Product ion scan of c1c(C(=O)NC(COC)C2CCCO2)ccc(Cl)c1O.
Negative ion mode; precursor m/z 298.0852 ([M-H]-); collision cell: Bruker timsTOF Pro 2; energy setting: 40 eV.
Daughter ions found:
strong (>30%): 91.0188 196.0173 298.0853
medium (5-30%): 125.9879 126.9956 151.9917 170.0014 194.0012 222.0322 236.0489 252.0422 266.0596
